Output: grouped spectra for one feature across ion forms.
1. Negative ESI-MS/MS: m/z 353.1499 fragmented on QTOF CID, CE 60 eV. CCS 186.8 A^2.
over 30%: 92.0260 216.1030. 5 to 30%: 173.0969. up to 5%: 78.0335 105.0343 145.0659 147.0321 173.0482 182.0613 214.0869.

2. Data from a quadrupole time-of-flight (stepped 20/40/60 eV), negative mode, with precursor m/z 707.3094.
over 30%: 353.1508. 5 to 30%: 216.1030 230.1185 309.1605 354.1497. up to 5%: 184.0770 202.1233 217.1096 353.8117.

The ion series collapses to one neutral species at 354.1572 from 353.1499 as [M-H]-, 354.1583 from 707.3094 as [2M-H]-.
FORMULA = C20H22N2O4
FRAGMENTS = from the [2M-H]- precursor, 353.1508 C20H21N2O4-; 309.1605 C19H21N2O2-; 230.1185 C14H16NO2-; 216.1030 C13H14NO2-
SMILES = O=C(NC1(C(=O)O)CCCCC1)c1cccc(OCc2cccnc2)c1
